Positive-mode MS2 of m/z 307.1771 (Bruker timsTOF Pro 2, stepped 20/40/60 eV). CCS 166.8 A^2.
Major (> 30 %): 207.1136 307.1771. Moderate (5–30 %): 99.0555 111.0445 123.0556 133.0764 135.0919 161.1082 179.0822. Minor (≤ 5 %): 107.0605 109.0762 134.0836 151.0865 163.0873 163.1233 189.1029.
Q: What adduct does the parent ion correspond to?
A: [M+H]+
Q: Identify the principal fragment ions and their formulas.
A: 207.1136 C11H15N2O2+; 179.0822 C9H11N2O2+; 161.1082 C10H13N2+; 135.0919 C8H11N2+; 133.0764 C8H9N2+; 123.0556 C6H7N2O+; 111.0445 C6H7O2+; 99.0555 C4H7N2O+
Q: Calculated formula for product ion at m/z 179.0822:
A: C9H11N2O2+
Q: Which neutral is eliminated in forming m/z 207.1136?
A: C4H8N2O
Q: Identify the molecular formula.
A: C15H22N4O3
Q: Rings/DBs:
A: 7
Q: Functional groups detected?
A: amide, lactam, piperazine, imidazole
Q: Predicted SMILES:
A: CCn1ccnc1C1OCCCC1C(=O)N1CCNC(=O)C1
